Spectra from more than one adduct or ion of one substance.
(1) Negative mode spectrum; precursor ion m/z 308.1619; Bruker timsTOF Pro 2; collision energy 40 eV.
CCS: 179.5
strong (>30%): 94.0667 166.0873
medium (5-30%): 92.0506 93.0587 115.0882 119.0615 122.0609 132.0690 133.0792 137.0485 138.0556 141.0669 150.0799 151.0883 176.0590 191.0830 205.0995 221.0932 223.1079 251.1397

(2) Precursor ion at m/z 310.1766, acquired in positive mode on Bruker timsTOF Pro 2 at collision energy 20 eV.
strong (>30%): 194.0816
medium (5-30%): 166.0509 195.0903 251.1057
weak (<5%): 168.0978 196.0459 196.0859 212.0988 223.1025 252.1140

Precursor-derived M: 309.1692 from 308.1619 as [M-H]-; 309.1693 from 310.1766 as [M+H]+.
formula: C15H23N3O4
fragments: from the [M+H]+ precursor, 194.0816 C10H12NO3+, 166.0509 C8H8NO3+
smiles: CCCNC(=O)CNC(=O)c1[nH]c(C)c(C(=O)OCC)c1C
name: ethyl 2,4-dimethyl-5-{[(propylcarbamoyl)methyl]carbamoyl}-1H-pyrrole-3-carboxylate
